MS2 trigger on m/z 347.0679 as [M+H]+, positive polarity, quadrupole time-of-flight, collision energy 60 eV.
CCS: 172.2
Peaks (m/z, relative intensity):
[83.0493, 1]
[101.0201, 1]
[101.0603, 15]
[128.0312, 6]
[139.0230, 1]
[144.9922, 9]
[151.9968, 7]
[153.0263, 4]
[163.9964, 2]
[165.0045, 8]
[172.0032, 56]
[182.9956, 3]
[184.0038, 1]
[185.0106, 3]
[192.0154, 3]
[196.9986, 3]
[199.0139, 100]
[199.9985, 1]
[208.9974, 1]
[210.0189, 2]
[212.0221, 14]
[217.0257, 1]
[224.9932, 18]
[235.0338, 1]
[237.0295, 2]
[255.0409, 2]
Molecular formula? C14H13F3N2O3S
Best-matching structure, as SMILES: CC1OCCOC1C(=O)Nc1nc2c(C(F)(F)F)cccc2s1
State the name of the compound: rac-(2R,3R)-3-methyl-N-[4-(trifluoromethyl)-1,3-benzothiazol-2-yl]-1,4-dioxane-2-carboxamide
